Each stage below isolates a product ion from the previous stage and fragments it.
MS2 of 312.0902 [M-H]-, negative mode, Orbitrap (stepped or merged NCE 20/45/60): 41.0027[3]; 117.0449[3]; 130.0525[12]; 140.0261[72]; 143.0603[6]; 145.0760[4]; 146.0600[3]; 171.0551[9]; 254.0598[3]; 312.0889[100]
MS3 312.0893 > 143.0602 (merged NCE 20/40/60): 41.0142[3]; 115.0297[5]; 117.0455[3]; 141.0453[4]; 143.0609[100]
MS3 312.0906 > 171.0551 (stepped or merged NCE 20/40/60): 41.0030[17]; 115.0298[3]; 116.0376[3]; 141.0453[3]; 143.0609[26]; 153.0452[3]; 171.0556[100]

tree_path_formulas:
C17H15ClN3O- -(C7H8ClN)-> C10H7N2O-
- State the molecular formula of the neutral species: C17H16ClN3O
- SMILES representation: Cc1ccc(NC(=O)CCc2ccc3nc[nH]c3c2)cc1Cl
- Proposed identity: 3-(1H-1,3-BENZODIAZOL-5-YL)-N-(3-CHLORO-4-METHYLPHENYL)PROPANAMIDE
